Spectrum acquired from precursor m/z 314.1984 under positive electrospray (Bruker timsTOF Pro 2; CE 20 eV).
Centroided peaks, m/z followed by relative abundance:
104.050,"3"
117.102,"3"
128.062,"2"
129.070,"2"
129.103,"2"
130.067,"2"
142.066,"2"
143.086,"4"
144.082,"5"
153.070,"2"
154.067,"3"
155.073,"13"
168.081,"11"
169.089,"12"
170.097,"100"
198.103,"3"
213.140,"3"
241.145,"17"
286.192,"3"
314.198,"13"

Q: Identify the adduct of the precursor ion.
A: [M+H]+
Q: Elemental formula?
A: C17H23N5O
Q: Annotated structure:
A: c1(CNC(C)CC(=O)NC)nnn(-c2ccccc2)c1C1CC1
